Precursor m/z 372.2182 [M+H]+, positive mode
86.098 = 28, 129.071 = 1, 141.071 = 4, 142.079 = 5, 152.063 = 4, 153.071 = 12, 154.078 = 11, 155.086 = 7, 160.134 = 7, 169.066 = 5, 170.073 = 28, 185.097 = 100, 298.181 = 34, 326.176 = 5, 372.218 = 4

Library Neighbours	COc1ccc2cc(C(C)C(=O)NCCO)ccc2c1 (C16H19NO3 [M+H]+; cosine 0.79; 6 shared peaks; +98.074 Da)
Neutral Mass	371.2097
Formula	C22H29NO4
Smiles	C(C)(C(=O)NC(C(=O)OCC)C(C)(C)C)c1ccc2cc(OC)ccc2c1
Instrument	Bruker timsTOF Pro 2
Collision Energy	20/40/60 eV combined
Ccs	193.1
